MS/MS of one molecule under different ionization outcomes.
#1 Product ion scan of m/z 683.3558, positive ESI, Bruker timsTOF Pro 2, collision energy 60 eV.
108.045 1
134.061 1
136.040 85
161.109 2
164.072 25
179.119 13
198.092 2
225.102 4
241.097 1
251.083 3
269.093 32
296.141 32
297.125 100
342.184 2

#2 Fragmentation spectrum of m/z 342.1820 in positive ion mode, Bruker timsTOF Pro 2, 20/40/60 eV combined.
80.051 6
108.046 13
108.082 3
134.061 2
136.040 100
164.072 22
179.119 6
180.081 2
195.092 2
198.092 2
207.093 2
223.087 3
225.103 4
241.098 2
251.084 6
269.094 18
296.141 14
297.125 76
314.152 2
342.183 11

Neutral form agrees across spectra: 341.1743 from 683.3558 as [2M+H]+; 341.1747 from 342.1820 as [M+H]+.
FORMULA	C19H23N3O3
FRAGMENTS	from the [M+H]+ precursor, 297.125 C17H17N2O3+, 296.141 C17H18N3O2+, 269.094 C15H13N2O3+, 164.072 C9H10NO2+, 136.040 C7H6NO2+
SMILES	CCNC(=O)c1ccc(C)c(NC(=O)c2ccc(C)nc2OCC)c1
